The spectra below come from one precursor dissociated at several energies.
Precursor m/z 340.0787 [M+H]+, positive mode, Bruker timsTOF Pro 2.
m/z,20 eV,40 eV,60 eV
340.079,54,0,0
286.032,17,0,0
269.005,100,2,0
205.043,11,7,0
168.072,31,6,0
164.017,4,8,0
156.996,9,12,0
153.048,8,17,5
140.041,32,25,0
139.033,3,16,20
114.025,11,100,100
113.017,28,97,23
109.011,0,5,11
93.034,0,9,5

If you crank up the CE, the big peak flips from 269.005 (C10H9N2O3S2+) to 114.025 (C4H6N2S+).
{"fragments": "286.032 C10H12N3O3S2+; 269.005 C10H9N2O3S2+; 205.043 C10H9N2OS+; 156.996 C6H5O3S+; 114.025 C4H6N2S+; 113.017 C4H5N2S+", "formula": "C14H17N3O3S2", "smiles": "Cc1nnc(COc2ccc(S(=O)(=O)NCC3CC3)cc2)s1"}
